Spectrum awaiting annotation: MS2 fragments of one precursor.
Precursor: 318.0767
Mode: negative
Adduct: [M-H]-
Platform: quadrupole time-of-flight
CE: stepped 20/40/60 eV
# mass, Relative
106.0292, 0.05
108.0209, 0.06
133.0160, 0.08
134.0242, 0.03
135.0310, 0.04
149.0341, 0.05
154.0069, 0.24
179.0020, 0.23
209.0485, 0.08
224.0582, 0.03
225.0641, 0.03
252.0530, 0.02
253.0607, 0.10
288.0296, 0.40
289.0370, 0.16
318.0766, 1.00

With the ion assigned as [M-H]-, the free molecule has mass 318.0767 + 1.0073 = 319.0840.
Elemental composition C14H14ClN5O2 (+1.2 ppm, RDBE 10), picked from 67 formulas within 10 ppm.
Fragment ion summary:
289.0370 C12H8ClN5O2-, loss of C2H5
288.0296 C12H7ClN5O2-, loss of C2H6
253.0607 C12H7N5O2-, loss of C2H6Cl
224.0582 C11H6N5O-, loss of C3H7ClO
154.0069 C7H5ClNO-, loss of C7H8N4O
135.0310 C5H3N4O-, loss of C9H10ClNO
133.0160 C5HN4O-, loss of C9H12ClNO
Product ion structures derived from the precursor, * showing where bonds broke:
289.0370 *Oc1ccc(CNc2nc(=O)c3cn[nH]c3[nH]2)cc1Cl
288.0296 *Oc1ccc(CNc2nc(=O)c3cn[nH]c3[nH]2)cc1Cl
253.0607 *Oc1ccc(CNc2nc(=O)c3cn[nH]c3[nH]2)cc1*
154.0069 *NCc1ccc(O*)c(Cl)c1
Everything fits CCOc1ccc(CNc2nc(=O)c3cn[nH]c3[nH]2)cc1Cl, a C14H14ClN5O2 molecule.
